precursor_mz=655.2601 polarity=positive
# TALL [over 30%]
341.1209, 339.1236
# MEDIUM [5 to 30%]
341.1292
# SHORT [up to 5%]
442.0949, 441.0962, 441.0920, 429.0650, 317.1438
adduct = [2M+Na]+
formula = C18H21ClN2O
fragments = 339.1236 C18H21ClN2NaO+
rdbe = 9
instrument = Bruker timsTOF Pro 2
collision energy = stepped 20/40/60 eV
